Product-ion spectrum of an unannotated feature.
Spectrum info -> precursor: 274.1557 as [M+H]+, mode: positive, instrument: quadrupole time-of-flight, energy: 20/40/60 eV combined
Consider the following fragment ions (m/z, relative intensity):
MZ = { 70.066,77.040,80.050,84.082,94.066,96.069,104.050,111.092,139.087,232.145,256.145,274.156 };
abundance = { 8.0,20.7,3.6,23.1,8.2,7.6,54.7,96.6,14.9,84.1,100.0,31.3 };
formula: C15H19N3O2
groups: amide, benzene ring, pyrazole
smiles: CC(=O)Nc1c(C(C)C)n(C)n(-c2ccccc2)c1=O
